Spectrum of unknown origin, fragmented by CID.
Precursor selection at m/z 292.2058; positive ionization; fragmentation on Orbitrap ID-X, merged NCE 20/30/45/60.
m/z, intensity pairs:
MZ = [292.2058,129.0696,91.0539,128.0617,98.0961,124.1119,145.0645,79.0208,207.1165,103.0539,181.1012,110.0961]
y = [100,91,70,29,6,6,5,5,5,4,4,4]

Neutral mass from [M+H-H2O]+: 292.2058 + 17.0033 = 309.2091 Da.
Exam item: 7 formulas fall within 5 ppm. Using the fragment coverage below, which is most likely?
C21H27NO -0.6 ppm, 95%
C11H25F2N7O +0.7 ppm, 23%
C13H31N3O3S +1.5 ppm, 11%
C18H28FNO2 -4.3 ppm, 94%
Parsimony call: C21H27NO (-0.6 ppm, RDBE 9) beats C18H28FNO2, which covers the fragments equally but needs more heteroatom kinds.
Formulas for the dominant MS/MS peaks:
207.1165 C16H15+, loss of piperidine (C5H11N)
181.1012 C14H13+, loss of C7H13N
129.0696 C10H9+, loss of C11H17N
128.0617 C10H8+, loss of C11H18N
124.1119 C8H14N+, loss of C13H12
110.0961 C7H12N+, loss of C14H14
103.0539 C8H7+, loss of C13H19N
98.0961 C6H12N+, loss of C15H14
91.0539 C7H7+, loss of C14H19N
Possible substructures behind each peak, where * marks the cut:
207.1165 *CCCC(*)(c1ccccc1)c1ccccc1
181.1012 *CC(*)(c1ccccc1)c1ccccc1
124.1119 *CCCN1CCCCC1
110.0961 *CCN1CCCCC1
Identity: Diphenidol, C21H27NO, structure OC(CCCN1CCCCC1)(c1ccccc1)c1ccccc1.
What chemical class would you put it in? Benzene and substituted derivatives / Diphenylmethanes
